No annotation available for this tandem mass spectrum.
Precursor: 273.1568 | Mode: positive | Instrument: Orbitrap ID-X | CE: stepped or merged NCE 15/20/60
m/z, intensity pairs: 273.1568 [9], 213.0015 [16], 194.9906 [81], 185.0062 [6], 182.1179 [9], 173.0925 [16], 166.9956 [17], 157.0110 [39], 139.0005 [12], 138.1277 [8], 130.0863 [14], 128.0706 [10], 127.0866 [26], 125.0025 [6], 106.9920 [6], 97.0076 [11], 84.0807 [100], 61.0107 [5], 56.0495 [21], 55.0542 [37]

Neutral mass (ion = [M+H]+): 273.1568 - 1.0073 = 272.1495 Da.
Mass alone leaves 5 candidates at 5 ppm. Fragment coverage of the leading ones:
C8H21FN4O5 -0.3 ppm, 2%
C12H16N8 -1.0 ppm, 40%
C14H19F3N2 -1.9 ppm, 38%
C11H20N4O4 +3.9 ppm, 64%
C9H22F2N4OS +4.7 ppm, 43%
Flag: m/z 130.0863 has no C9H22F2N4OS-derived formula; C11H20N4O4 gives C6H12NO2+.
The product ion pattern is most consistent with C11H20N4O4 (mass error +3.9 ppm, RDBE 4).
Going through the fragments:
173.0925 C7H13N2O3+, loss of C4H8N2O
130.0863 C6H12NO2+, loss of C5H9N3O2
128.0706 C6H10NO2+, loss of C5H11N3O2
127.0866 C6H11N2O+, loss of C5H10N2O3
84.0807 C5H10N+, loss of C6H11N3O4
56.0495 C3H6N+, loss of C8H15N3O4
55.0542 C4H7+, loss of C7H14N4O4
All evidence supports C11H20N4O4 with the connectivity CC1(CCOC(=O)NCCCCC(N)C(=O)O)N=N1.
